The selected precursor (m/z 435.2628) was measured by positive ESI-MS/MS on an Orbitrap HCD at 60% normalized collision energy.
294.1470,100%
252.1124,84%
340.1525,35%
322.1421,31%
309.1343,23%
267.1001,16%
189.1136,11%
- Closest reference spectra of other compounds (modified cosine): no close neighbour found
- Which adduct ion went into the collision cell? [M+H]+
- Possible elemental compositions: C20H31FN8O2 (+0.3 ppm), C20H39FN4OS2 (+1.4 ppm), C12H35FN10O4S (+1.8 ppm), C24H38ClF3O (-1.9 ppm), C23H30N8O (+2.9 ppm); 38 CHNOPSFCl formulas within 5 ppm
- Provide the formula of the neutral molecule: C23H30N8O
- Interpreted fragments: 322.1421 C16H16N7O+, 309.1343 C15H15N7O+, 294.1470 C15H16N7+, 189.1136 C10H13N4+
- Chemical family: Organoheterocyclic compounds > Diazinanes > Piperazines
- Connectivity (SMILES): CN(C)C(=O)c1cc2cnc(Nc3ccc(N4CCNCC4)cn3)nc2n1C1CCCC1
- Substance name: Ribociclib
